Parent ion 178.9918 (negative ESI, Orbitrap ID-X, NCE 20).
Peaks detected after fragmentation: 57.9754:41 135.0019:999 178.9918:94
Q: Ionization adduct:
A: [M-H]-
Q: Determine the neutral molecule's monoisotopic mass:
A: 179.9993
Q: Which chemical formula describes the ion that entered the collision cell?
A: C7H3N2O2S-
Q: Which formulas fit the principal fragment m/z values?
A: 135.0019 C6H3N2S-
Q: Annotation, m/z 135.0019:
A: C6H3N2S-
Q: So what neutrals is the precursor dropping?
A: CO2 (carbon dioxide) to 135.0019
Q: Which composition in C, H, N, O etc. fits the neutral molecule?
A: C7H4N2O2S
Q: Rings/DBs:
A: 7
Q: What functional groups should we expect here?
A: carboxylic acid; pyridine; thiazole
Q: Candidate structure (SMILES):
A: s1cnc2nccc(C(=O)O)c12
